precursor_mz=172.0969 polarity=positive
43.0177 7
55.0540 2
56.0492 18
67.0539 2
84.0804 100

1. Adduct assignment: [M+H]+
2. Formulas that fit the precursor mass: C8H13NO3 (+0.5 ppm)
3. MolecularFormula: C8H13NO3
4. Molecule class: Organic acids and derivatives > Carboxylic acids and derivatives
5. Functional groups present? carboxylic acid; amide; piperidine
6. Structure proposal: CC(=O)N1CCCCC1C(=O)O
7. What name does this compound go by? 1-acetylpiperidine-2-carboxylic acid
8. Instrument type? Orbitrap ID-X
9. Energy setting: NCE 60
